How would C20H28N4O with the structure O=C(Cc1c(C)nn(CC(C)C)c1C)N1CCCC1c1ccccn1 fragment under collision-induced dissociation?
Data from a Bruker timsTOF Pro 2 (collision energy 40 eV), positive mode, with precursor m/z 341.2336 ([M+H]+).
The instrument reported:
80.0499 <19%> C5H6N+
109.0764 <77%> C6H9N2+
120.0811 <10%> C8H10N+
132.0813 <13%> C9H10N+
137.0711 <11%> C7H9N2O+
149.1077 <59%> C9H13N2+
165.1390 <100%> C10H17N2+
193.1339 <11%> C11H17N2O+
